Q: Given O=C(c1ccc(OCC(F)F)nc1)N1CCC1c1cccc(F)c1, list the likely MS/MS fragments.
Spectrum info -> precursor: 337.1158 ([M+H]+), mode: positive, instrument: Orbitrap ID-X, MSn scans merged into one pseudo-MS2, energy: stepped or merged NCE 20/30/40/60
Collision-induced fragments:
strong (>30%): 186.0360 215.0626
medium (5-30%): 63.0229 65.0196 66.0337 78.0337 93.0208 94.0286 95.0126 118.0461 122.0235 151.0501 158.0410 337.1156
weak (<5%): 54.0338 65.0259 83.0290 92.0305 106.0287 135.0602
